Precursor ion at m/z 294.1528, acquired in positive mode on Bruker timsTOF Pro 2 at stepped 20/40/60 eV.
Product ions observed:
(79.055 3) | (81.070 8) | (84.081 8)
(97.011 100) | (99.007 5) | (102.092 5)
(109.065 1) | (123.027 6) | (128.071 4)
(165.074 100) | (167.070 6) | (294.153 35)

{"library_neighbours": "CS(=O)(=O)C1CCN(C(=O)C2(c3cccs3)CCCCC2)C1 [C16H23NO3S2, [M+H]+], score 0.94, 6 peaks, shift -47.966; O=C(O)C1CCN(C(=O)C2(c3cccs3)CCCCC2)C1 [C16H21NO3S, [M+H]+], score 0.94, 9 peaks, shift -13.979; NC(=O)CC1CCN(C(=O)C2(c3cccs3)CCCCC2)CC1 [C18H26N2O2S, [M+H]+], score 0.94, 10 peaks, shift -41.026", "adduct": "[M+H]+", "formula": "C16H23NO2S", "fragments": "165.074 C10H13S+, 128.071 C6H10NO2+, 123.027 C7H7S+, 102.092 C5H12NO+, 97.011 C5H5S+, 84.081 C5H10N+, 81.070 C6H9+, 79.055 C6H7+", "diagnostic_ions": "84.081 = tetrahydropyridinium (piperidine type)", "rdbe": "6", "smiles": "O=C(N1CCC(O)CC1)C1(c2cccs2)CCCCC1"}
